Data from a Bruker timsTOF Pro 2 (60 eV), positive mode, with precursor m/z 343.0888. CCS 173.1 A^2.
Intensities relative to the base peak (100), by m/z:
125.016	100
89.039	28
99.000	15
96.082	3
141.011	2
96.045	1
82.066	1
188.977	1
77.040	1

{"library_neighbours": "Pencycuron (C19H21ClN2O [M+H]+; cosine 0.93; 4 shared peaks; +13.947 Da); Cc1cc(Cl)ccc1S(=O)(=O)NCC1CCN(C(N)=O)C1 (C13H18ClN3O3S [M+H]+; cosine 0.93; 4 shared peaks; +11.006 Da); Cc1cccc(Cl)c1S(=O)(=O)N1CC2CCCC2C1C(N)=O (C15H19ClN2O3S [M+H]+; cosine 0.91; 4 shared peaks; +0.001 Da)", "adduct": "[M+H]+", "formula": "C15H19ClN2O3S", "precursor_ion": "C15H20ClN2O3S+", "rdbe": "7", "smiles": "Cc1cccc(Cl)c1S(=O)(=O)N1CC(NC(=O)C2CCC2)C1"}
